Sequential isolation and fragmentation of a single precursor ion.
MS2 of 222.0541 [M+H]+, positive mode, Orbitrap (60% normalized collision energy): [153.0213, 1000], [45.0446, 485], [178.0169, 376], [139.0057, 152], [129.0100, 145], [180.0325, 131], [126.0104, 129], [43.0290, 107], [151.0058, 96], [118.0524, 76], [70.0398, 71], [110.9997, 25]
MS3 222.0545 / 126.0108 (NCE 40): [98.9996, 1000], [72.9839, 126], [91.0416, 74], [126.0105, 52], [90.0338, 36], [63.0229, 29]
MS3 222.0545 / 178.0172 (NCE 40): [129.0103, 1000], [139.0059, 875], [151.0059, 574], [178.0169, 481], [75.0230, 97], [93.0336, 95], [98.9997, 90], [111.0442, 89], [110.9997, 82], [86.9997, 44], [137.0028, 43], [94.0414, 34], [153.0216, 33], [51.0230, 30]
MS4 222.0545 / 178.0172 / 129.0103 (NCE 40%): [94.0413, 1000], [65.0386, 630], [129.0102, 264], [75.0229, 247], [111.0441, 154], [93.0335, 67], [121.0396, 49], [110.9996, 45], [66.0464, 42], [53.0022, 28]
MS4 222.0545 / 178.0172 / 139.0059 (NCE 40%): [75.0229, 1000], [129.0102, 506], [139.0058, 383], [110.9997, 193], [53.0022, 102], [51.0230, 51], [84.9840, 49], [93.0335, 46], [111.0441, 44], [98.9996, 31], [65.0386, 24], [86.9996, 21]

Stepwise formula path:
C9H9ClN5+, minus C3H4N4 gives C6H5ClN+
C9H9ClN5+, minus CH4N2 gives C8H5ClN3+, minus C2HN gives C6H4ClN2+
- Anyone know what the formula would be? C9H8ClN5
- Superclass/class: Organoheterocyclic compounds > Triazines > Aminotriazines
- Compound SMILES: Nc1ncnc(Nc2ccc(Cl)cc2)n1
- Structure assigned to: Chlorazanil
